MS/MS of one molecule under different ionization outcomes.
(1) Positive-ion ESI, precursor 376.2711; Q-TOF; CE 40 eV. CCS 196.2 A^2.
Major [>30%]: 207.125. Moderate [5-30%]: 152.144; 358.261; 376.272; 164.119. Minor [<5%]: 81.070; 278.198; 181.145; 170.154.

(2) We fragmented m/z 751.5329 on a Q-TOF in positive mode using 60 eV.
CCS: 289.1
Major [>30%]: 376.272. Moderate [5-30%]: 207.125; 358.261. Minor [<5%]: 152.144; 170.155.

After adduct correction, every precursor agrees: 375.2638 from 376.2711 as [M+H]+; 375.2628 from 751.5329 as [2M+H]+.
Molecular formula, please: C20H33N5O2
Which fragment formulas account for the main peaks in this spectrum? from the [M+H]+ precursor, 358.261 C20H32N5O+, 207.125 C10H15N4O+, 164.119 C9H14N3+, 152.144 C10H18N+
Which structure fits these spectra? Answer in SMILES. CC(C)c1nnc2n1CC(NC(=O)N1CC(C)(C)OC3(CCCC3)C1)CC2
